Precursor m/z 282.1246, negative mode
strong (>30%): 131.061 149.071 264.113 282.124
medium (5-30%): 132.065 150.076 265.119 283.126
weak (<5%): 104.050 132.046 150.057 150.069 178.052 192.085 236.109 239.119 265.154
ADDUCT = [M-H]-
FORMULA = C16H17N3O2
SMILES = n1ccc(CCC(=O)Nc2cccc(C)c2C(N)=O)cc1
NAME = 2-methyl-6-[3-(pyridin-4-yl)propanamido]benzamide
INSTRUMENT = Bruker timsTOF Pro 2
COLLISION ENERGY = 20 eV
CCS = 191.4
